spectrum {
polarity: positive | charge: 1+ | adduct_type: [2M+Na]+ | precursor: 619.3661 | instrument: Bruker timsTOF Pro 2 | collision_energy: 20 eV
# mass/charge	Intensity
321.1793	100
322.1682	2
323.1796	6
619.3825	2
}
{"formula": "C15H26N2O4", "precursor_ion": "C30H52N4NaO8+", "fragments": "321.1793 C15H26N2NaO4+", "rdbe": "4"}
